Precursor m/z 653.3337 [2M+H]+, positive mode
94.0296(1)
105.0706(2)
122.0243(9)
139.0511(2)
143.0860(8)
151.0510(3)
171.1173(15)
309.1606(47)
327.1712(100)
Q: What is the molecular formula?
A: C19H22N2O3
Q: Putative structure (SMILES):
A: Cc1cccc(CC2(O)CCN(C(=O)c3cc[nH]c(=O)c3)CC2)c1
Q: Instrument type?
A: Bruker timsTOF Pro 2
Q: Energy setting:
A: 20/40/60 eV combined
Q: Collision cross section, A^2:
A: 263.9
